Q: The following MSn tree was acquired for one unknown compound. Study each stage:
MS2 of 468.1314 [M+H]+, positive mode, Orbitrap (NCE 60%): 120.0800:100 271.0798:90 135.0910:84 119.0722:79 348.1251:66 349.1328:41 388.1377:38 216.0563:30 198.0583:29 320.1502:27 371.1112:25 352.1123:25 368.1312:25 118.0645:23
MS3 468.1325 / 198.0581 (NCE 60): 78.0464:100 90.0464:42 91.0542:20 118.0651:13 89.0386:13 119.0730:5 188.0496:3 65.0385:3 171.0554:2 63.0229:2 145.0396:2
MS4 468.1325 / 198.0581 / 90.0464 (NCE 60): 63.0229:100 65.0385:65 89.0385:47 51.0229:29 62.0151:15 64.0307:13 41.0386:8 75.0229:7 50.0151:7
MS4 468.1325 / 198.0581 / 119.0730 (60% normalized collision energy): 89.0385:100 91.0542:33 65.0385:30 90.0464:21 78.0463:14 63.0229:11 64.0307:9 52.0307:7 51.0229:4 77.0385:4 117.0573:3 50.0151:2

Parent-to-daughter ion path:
C20H21F3N5O3S+, minus C11H9F3N4O gives C9H12NO2S+, minus C2H6NO2S gives C7H6+
C20H21F3N5O3S+, minus C11H9F3N4O gives C9H12NO2S+, minus CH3O2S gives C8H9N+
Which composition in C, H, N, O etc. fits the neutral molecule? C20H20F3N5O3S
Annotated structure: CN(c1cccc(CNc2nc(Nc3ccc(O)cc3)ncc2C(F)(F)F)c1)S(C)(=O)=O
